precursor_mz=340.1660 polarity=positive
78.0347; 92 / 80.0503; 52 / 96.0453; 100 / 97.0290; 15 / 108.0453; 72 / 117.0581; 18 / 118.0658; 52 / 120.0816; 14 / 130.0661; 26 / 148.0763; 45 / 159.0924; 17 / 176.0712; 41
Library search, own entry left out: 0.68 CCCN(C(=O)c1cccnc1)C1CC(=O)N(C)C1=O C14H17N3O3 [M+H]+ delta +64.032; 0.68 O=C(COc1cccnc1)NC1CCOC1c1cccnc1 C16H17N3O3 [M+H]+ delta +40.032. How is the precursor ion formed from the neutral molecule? [M+H]+. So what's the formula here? C19H21N3O3. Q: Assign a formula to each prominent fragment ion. 118.0658 C8H8N+, 108.0453 C6H6NO+, 96.0453 C5H6NO+, 80.0503 C5H6N+, 78.0347 C5H4N+. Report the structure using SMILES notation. O=C(C1CCOC1c1cccnc1)N1CCC(Oc2ccccn2)C1. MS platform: Bruker timsTOF Pro 2. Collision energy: 60 eV. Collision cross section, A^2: 173.1.
